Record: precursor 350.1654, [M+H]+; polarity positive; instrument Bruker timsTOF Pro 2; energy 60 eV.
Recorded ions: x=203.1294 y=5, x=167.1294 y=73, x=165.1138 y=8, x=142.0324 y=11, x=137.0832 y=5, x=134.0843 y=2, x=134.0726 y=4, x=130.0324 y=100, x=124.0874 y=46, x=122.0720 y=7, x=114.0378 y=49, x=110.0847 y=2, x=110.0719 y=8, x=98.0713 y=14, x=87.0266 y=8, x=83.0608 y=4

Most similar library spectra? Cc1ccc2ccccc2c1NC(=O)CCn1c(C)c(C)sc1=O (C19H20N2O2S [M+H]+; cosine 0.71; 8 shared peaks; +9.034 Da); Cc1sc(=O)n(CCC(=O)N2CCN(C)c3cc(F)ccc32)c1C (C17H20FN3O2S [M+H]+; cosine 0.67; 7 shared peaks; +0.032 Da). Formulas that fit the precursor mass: C11H18F3N9O (-1.5 ppm), C16H23N5O2S (+2.5 ppm), C15H27NO6S (+6.3 ppm); 52 CHNOPSFCl formulas within 10 ppm. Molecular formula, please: C16H23N5O2S. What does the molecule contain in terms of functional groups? amide; piperazine; imidazole; thiazole. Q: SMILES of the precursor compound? Cc1sc(=O)n(CCC(=O)N2CCN(c3nccn3C)CC2)c1C.
